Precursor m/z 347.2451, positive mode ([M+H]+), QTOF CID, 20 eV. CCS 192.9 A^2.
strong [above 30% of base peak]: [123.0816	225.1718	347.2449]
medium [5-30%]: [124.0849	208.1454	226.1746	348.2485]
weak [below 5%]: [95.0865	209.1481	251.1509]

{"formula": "C19H30N4O2", "groups": "amide", "smiles": "C(=O)(C=C1CCCCC1)NC1CCCCC1Cc1nn(C)c(=O)n1C"}
